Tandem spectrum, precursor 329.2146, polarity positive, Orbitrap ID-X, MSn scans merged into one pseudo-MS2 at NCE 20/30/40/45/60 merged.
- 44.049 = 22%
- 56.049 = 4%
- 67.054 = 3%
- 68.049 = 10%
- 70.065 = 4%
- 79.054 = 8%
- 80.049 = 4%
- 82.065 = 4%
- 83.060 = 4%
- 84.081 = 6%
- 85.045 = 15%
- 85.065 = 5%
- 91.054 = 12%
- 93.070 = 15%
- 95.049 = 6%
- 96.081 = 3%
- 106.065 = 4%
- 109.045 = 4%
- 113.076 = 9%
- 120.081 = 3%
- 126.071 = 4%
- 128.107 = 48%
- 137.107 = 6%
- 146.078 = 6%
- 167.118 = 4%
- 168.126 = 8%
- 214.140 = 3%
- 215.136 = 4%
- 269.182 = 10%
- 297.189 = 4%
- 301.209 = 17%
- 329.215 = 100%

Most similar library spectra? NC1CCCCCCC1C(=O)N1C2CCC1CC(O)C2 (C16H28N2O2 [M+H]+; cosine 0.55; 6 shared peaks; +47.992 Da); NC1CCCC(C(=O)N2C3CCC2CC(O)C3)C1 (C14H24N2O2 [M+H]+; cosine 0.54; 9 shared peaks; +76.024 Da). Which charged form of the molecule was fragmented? [M+H]+. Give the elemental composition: C16H26F2N4O. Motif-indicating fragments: 84.081 = tetrahydropyridinium (piperidine type). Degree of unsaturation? 5. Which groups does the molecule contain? methoxy; tertiary amine; piperidine. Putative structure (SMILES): COC1CCN(Cc2cn(CCC3CCCC3(F)F)nn2)CC1.
